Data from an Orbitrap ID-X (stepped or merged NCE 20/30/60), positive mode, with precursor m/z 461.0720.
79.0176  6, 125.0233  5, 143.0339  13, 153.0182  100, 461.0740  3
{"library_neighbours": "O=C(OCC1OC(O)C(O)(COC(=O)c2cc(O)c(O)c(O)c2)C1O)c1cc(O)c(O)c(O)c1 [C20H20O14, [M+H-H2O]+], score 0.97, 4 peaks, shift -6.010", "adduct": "[M+H-H2O]+", "formula": "C21H18O13", "np_class": "Shikimates and Phenylpropanoids > Phenolic acids (C6-C1) > Gallotannins", "smiles": "O(C(=O)c1cc(O)c(O)c(O)c1)C1C=C(C(=O)O)CC(OC(=O)c2cc(O)c(O)c(O)c2)C1O", "name": "3,5-Di-O-galloylshikimic acid"}
